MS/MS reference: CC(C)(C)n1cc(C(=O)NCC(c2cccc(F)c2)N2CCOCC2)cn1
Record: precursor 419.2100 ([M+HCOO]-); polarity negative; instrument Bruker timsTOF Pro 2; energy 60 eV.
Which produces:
s, over 30%: 136.056 [C8H7FN-] | m, 5 to 30%: 116.050 [C8H6N-]; 134.040 [C8H5FN-]
CCS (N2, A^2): 205.5
